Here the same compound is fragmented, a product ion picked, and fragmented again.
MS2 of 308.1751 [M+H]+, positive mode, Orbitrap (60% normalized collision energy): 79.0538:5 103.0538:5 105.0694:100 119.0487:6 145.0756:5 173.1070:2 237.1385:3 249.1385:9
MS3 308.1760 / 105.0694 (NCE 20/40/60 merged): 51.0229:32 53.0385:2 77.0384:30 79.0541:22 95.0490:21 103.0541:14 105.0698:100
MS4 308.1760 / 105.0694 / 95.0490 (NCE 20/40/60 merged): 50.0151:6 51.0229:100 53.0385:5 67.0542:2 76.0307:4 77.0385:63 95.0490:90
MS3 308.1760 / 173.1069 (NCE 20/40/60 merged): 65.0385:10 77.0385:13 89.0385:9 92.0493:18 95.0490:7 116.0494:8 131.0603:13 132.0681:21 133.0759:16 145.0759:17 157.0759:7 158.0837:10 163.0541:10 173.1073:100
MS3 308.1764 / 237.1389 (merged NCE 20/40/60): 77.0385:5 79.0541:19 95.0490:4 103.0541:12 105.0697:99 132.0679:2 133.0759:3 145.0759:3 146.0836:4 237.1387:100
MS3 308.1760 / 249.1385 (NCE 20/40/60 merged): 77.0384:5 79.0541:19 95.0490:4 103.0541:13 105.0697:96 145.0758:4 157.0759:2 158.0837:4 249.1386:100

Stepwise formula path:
C19H22N3O+, minus C11H13N3O gives C8H9+
C19H22N3O+, minus C8H9NO gives C11H13N2+
C19H22N3O+, minus C3H5NO gives C16H17N2+
C19H22N3O+, minus C2H5NO gives C17H17N2+
{"formula": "C19H21N3O", "smiles": "CC(=O)NCCc1nc2ccccc2n1CCc1ccccc1"}
